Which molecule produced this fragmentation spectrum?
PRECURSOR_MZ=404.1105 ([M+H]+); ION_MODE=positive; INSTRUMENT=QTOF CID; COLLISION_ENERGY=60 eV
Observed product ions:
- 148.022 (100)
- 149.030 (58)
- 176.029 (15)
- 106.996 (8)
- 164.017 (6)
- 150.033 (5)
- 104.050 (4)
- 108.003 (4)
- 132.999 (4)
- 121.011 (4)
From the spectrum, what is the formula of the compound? C19H21N3O3S2
SMILES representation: Cc1ccc(C)c(NC(=O)CN(C)S(=O)(=O)c2ccc3nc(C)sc3c2)c1
What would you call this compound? N-(2,5-dimethylphenyl)-2-(N-methyl-2-methyl-1,3-benzothiazole-6-sulfonamido)acetamide
